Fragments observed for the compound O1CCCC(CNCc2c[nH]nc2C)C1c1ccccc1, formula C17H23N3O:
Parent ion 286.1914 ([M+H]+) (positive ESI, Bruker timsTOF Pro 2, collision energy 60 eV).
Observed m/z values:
(66.034 7) C4H4N+
(68.050 13) C4H6N+
(91.055 5) C7H7+
(95.061 100) C5H7N2+
CCS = 166.5
